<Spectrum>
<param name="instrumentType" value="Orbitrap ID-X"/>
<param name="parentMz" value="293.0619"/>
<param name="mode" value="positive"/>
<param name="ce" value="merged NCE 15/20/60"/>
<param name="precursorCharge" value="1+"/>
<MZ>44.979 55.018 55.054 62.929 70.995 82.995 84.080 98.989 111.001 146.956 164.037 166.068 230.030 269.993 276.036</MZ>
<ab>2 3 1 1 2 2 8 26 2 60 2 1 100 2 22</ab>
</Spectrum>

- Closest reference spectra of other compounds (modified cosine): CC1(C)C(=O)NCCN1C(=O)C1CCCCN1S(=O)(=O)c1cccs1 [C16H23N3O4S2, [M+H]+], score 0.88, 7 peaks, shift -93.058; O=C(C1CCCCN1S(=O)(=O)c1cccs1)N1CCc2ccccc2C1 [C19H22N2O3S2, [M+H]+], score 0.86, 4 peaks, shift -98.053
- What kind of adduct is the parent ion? [M+NH4]+
- Molecular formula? C10H13NO4S2
- NEUTRAL_LOSSES: H3N (ammonia from the adduct) to 276.036
- Assigned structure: O=C(O)C1CCCCN1S(=O)(=O)c1cccs1
